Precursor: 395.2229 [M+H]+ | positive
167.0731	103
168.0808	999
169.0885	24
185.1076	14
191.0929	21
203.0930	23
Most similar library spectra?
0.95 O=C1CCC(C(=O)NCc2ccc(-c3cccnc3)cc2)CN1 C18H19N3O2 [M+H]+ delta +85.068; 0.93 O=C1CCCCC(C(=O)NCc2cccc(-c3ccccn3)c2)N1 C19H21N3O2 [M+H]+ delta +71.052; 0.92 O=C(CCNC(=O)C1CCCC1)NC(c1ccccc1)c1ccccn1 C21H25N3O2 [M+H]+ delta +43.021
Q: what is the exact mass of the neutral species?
394.2157
Formula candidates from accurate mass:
C22H31FO5 (+0.2 ppm), C26H26N4 (-0.3 ppm), C16H35N4O3PS (-2.9 ppm), C17H31F5O4 (+3.5 ppm), C17H34N2O6S (+4.7 ppm); 30 CHNOPSFCl formulas within 5 ppm
So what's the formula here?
C26H26N4
double_bond_equivalents:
16
Into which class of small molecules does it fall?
Phenylpyridines
Structure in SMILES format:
c1ccc(-c2ccc(CNCCNCc3ccc(-c4ccccn4)cc3)cc2)nc1
Instrument:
Orbitrap ID-X
Which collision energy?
60% (normalized)
